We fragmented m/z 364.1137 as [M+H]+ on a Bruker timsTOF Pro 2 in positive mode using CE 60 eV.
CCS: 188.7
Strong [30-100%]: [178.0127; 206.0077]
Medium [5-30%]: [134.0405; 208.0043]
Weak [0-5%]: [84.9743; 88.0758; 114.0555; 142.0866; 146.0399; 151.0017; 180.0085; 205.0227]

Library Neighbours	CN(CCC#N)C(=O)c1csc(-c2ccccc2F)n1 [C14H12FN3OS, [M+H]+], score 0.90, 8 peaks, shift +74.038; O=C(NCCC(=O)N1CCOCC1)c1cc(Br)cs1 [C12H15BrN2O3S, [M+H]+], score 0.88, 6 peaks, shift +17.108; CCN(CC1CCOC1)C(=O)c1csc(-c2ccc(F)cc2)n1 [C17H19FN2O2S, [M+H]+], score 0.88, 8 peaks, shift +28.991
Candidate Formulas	C18H22NO3PS (+1.7 ppm), C16H23ClFNO3S (-1.9 ppm), C17H18FN3O3S (+3.1 ppm), C11H21Cl2F2N5O2 (+6.6 ppm); 104 CHNOPSFCl formulas within 10 ppm
Formula	C17H18FN3O3S
Precursor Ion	C17H19FN3O3S+
Smiles	O=C(NCCC(=O)N1CCOCC1)c1csc(-c2ccccc2F)n1
